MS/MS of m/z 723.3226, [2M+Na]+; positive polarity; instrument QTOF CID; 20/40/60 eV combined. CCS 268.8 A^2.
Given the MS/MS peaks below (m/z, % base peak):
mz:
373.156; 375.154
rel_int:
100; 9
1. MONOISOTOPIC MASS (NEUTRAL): 350.1664
2. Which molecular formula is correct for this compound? C18H26N2O3S
3. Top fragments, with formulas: 373.156 C18H26N2NaO3S+
4. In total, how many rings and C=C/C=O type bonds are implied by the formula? 7
